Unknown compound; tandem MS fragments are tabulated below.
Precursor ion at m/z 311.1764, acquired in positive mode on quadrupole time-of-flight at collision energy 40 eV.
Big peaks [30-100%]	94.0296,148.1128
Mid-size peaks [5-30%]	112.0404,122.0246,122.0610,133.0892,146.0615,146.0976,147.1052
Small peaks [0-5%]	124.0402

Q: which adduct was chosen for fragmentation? [M+H]+. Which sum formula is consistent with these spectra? C19H22N2O2. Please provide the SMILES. Cc1cc2c(cc1C)N(C(=O)c1ncccc1OC(C)C)CC2.
